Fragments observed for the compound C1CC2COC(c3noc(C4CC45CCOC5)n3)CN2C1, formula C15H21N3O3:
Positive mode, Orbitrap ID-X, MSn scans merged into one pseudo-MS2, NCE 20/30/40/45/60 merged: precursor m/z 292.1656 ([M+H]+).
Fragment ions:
[44.0495 [20]; 54.0338 [51]; 55.0178 [75]; 55.0542 [51]; 69.0698 [36]; 70.0651 [52]; 71.0603 [35]; 83.0491 [47]; 96.0807 [878]; 98.0964 [245]; 124.0757 [29]; 126.0913 [604]; 151.0866 [90]; 168.1132 [178]; 222.1238 [402]; 292.1655 [999]]
